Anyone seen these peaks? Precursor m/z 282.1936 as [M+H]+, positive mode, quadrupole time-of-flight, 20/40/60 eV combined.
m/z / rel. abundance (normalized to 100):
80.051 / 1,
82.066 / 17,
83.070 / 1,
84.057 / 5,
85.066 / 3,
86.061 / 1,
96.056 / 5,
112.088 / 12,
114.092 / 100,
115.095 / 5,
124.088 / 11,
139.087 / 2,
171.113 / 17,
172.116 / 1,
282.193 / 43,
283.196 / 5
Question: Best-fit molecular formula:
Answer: C13H23N5O2
Question: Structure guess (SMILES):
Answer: CCn1nnc(C)c1CN1CCCC1(COC)C(N)=O
